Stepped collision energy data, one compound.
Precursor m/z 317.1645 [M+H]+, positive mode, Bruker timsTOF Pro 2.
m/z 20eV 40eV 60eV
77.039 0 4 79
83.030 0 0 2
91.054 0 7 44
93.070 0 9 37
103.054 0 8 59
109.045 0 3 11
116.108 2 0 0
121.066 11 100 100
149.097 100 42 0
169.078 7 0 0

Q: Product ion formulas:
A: 149.097 C10H13O+, 109.045 C7H6F+, 103.054 C8H7+, 93.070 C7H9+, 91.054 C7H7+, 77.039 C6H5+
Q: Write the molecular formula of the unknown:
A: C18H21FN2O2
Q: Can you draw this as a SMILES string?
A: CCOc1ccc(C(C)NC(=O)NCc2ccccc2F)cc1
Q: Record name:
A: 3-[1-(4-ethoxyphenyl)ethyl]-1-[(2-fluorophenyl)methyl]urea
